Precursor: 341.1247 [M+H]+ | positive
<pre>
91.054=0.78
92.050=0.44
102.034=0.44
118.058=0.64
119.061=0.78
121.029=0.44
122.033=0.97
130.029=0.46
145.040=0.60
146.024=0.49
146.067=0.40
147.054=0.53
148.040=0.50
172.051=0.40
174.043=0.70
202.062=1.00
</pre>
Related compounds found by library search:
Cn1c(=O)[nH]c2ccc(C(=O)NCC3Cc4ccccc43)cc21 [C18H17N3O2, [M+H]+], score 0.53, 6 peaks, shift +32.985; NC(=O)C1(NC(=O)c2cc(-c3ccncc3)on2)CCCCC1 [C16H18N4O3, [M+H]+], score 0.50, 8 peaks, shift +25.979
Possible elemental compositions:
C17H16N4O4 (+0.8 ppm), C15H21N2O5P (-4.1 ppm), C10H18F6N4S (+5.3 ppm), C7H17ClF4N8O (+7.1 ppm), C15H15F3N4O2 (+8.0 ppm); 74 CHNOPSFCl formulas within 10 ppm
Give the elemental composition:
C17H16N4O4
Give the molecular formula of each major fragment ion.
202.062 C10H8N3O2+; 174.043 C9H6N2O2+; 172.051 C9H6N3O+; 91.054 C7H7+
In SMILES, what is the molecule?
NC(=O)Cn1ccc(NC(=O)c2occc2COc2ccccc2)n1
Title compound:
N-[1-(carbamoylmethyl)-1H-pyrazol-3-yl]-3-(phenoxymethyl)furan-2-carboxamide
Instrument:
Bruker timsTOF Pro 2
Energy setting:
60 eV
Collision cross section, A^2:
181.9
